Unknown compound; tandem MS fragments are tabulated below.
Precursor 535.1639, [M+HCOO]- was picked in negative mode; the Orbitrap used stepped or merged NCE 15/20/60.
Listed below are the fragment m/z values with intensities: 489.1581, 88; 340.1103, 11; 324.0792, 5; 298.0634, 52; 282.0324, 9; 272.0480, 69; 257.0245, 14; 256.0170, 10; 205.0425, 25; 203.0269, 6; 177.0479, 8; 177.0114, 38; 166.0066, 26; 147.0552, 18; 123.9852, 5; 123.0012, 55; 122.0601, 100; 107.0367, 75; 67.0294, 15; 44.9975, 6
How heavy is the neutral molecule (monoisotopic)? 490.1675. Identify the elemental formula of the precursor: C27H27N4O6S-. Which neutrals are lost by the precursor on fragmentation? CH2O2 (formic acid from the adduct) to 489.1581. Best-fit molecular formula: C26H26N4O4S. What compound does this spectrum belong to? N-(3-METHOXYPHENYL)-1-[3-(3-METHOXYPHENYL)-4-OXO-3H,4H-THIENO[3,2-D]PYRIMIDIN-2-YL]PIPERIDINE-3-CARBOXAMIDE. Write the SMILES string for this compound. COc1cccc(NC(=O)C2CCCN(c3nc4ccsc4c(=O)n3-c3cccc(OC)c3)C2)c1.
